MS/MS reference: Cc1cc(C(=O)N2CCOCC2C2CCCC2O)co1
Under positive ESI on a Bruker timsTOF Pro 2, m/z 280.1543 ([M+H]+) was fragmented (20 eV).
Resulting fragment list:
+++ > 30 %: [109.0287 [C6H5O2+], 194.0817 [C10H12NO3+], 262.1442 [C15H20NO3+]]
++ 5–30 %: [86.0598 [C4H8NO+], 152.0709 [C8H10NO2+], 154.1232 [C9H16NO+], 280.1545 [C15H22NO4+]]
Collision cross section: 162.1
